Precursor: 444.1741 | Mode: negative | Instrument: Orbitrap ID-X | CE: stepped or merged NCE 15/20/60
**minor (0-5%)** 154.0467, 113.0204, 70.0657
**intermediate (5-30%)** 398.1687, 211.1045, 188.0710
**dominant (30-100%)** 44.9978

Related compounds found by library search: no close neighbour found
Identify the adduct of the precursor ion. [M+HCOO]-
Candidate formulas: C22H23F2N3O2 (+0.2 ppm), C27H26ClN (+1.3 ppm), C14H30FN5O3S2 (-3.8 ppm); 48 CHNOPSFCl formulas within 5 ppm
From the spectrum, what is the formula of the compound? C22H23F2N3O2
Exercise: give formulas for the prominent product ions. 398.1687 C22H22F2N3O2-, 211.1045 C11H13F2N2-, 188.0710 C11H10NO2-, 154.0467 C8H6F2N-, 70.0657 C4H8N-
Propose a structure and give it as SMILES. c1ccc2c(c1)C(C(=O)N1CCCN(c3ccc(F)c(F)c3)CC1)CN(C)C2=O
